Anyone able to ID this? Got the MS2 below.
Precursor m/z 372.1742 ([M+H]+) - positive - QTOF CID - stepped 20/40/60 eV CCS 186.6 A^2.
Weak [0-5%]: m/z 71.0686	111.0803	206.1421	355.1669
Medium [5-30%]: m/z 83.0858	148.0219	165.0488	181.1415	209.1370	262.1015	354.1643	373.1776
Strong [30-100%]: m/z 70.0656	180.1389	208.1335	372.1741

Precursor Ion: C20H26N3O2S+
Fragments: 354.1643 C20H24N3OS+, 208.1335 C12H18NO2+, 180.1389 C11H18NO+, 83.0858 C6H11+, 70.0656 C4H8N+
Neutral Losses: H2O (water) to 354.1643
Formula: C20H25N3O2S
Groups: amide, benzene ring, pyrrolidine, thiazole
Smiles: O=C(NCc1nc2ccccc2s1)C1CCCN1C(=O)C1CCCCC1
